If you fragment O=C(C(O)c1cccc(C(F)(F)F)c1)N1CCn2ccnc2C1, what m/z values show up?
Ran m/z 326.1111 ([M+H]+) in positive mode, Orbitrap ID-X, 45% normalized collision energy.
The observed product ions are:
M 5 to 30%: 44.050 [C2H6N+] 68.050 [C4H6N+] 109.040 123.079 [C6H9N3+] 140.082 [C6H10N3O+] 155.031 [C8H5F2O+]
S over 30%: 81.045 [C4H5N2+] 122.071 [C6H8N3+] 124.087 [C6H10N3+] 152.082 [C7H10N3O+] 159.042 [C8H6F3+] 280.106 [C14H13F3N3+]
